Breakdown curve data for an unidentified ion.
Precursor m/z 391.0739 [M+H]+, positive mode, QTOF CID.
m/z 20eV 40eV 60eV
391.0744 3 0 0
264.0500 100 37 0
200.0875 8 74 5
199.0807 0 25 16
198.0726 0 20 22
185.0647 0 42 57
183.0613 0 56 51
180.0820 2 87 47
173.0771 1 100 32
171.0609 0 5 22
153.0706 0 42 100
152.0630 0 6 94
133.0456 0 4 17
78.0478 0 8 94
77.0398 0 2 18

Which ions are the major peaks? 198.0726 C10H10F2NO+, 183.0613 C10H9F2O+, 180.0820 C10H11FNO+. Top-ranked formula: C16H14F4N2O3S. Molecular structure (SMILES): c1ccc(S(=O)(=O)Nc2cccc(CN(C)C(=O)C(F)(F)F)c2)c(F)c1.
